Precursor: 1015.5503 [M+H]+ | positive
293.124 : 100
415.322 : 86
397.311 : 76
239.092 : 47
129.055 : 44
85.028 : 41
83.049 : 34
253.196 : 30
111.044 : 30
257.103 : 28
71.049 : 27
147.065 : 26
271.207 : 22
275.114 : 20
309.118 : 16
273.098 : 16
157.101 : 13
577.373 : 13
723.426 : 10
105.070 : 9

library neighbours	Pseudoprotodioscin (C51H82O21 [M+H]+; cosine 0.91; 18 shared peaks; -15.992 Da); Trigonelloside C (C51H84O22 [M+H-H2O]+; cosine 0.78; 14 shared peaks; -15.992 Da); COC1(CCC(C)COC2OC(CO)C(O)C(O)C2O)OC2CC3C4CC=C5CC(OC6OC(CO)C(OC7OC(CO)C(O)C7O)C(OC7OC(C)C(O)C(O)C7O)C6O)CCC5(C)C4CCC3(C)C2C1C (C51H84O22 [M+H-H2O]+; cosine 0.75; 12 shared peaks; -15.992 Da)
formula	C51H82O20
groups	alcohol, glycoside, steroid-type tetracycle
smiles	OC1C(OC2C(C)OC(OC3C(CO)OC(OC4CCC5(C)C(=CCC6C5CCC5(C)C6CC6OC7(CCC(C)CO7)C(C)C65)C4)C(OC4OC(C)C(O)C(O)C4O)C3O)C(O)C2O)OC(C)C(O)C1O
name	Formosanin C
reported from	Paris polyphylla, Trachycarpus wagnerianus, Trachycarpus fortunei, Dioscorea japonica and 1 more
instrument	Orbitrap ID-X
collision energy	NCE 15/20/60 merged
